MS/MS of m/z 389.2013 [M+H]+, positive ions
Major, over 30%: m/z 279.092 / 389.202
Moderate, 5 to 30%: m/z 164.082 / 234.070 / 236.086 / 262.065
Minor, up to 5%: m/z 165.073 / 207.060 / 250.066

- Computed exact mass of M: 388.1933
- What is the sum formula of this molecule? C20H28N4O2S
- Precursor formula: C20H29N4O2S+
- Which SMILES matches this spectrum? Cc1nc(-c2c(C)c(C)nn(C)c2=O)sc1C(=O)NC1(C)CCCCCC1
- Instrument: Bruker timsTOF Pro 2
- CE: 20/40/60 eV combined
- CCS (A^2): 199.4
